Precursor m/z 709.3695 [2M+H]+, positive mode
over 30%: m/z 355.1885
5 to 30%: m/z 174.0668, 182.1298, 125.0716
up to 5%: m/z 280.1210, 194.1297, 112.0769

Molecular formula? C18H22N6O2. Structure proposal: C1(CNc2nc3ccccc3c(=O)[nH]2)OCCN(C)C1c1ccnn1C. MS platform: Bruker timsTOF Pro 2. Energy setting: 20/40/60 eV combined. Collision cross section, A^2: 265.9.
